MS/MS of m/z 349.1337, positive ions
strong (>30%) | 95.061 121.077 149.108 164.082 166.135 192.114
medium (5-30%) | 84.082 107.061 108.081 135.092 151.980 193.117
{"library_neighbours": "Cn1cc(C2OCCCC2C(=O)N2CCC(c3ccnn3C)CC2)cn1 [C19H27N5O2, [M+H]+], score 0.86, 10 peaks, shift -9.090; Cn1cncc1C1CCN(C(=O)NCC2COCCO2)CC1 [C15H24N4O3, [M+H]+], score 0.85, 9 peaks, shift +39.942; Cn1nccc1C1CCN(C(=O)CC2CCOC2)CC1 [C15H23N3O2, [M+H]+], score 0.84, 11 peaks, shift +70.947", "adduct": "[M+H]+", "neutral_mass": "348.1256", "candidate_formulas": "C14H14F2N8O (+1.6 ppm), C16H20N4O3S (+2.3 ppm), C14H25ClF3O2P (+9.0 ppm); 86 CHNOPSFCl formulas within 10 ppm", "formula": "C16H20N4O3S", "diagnostic_ions": "84.082 = tetrahydropyridinium (piperidine type)", "name": "methyl 5-{[4-(1-methyl-1H-pyrazol-5-yl)piperidine-1-carbonyl]amino}thiophene-3-carboxylate", "smiles": "O=C(Nc1cc(C(=O)OC)cs1)N1CCC(c2ccnn2C)CC1", "instrument": "Bruker timsTOF Pro 2", "collision_energy": "40 eV", "ccs": "172.4"}
